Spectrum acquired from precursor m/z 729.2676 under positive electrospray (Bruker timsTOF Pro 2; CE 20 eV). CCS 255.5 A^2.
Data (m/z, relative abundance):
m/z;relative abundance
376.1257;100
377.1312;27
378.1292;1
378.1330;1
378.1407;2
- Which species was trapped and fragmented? [2M+Na]+
- Mass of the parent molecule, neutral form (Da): 353.1376
- Top-ranked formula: C19H19N3O4
